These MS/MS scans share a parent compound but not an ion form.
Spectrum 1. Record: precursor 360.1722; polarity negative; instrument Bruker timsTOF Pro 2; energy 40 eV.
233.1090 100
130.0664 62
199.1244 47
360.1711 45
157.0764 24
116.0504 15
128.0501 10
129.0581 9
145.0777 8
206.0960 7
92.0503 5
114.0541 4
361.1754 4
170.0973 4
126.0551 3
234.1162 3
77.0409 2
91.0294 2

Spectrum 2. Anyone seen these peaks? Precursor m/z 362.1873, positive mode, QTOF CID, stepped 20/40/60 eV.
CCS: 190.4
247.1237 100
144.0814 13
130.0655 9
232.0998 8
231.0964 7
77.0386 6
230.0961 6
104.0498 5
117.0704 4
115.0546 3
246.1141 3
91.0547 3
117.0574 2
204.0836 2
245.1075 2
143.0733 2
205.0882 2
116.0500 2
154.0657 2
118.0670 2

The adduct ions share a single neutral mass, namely 361.1795 from 360.1722 as [M-H]-; 361.1800 from 362.1873 as [M+H]+.
Deduce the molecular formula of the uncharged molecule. C22H23N3O2
Assign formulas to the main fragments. from the [M+H]+ precursor, 247.1237 C17H15N2+, 232.0998 C16H12N2+, 230.0961 C17H12N+, 77.0386 C6H5+
Write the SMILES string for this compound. C(=O)(O)C1CCN(Cc2cn(-c3ccccc3)nc2-c2ccccc2C)C1
